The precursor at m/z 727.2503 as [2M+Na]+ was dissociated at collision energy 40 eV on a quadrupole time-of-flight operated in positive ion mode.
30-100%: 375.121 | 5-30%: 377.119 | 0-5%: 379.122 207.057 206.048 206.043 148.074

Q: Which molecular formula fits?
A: C16H21ClN4O3
Q: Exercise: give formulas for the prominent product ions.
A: 148.074 C7H11NNaO+
Q: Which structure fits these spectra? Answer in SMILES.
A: CC(CN(C(=O)c1nc(N2CCCC2)ncc1Cl)C1CC1)C(=O)O
Q: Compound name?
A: 3-{1-[5-chloro-2-(pyrrolidin-1-yl)pyrimidin-4-yl]-N-cyclopropylformamido}-2-methylpropanoic acid
